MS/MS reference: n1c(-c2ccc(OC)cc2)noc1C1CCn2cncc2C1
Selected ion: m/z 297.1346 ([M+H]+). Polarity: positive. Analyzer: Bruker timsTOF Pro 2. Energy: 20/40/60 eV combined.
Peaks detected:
tall (> 30 %): 121.077, 297.135
medium (5–30 %): 77.039, 81.045, 94.066, 104.050, 149.071
short (≤ 5 %): 147.056
Ion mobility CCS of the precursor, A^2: 176.6
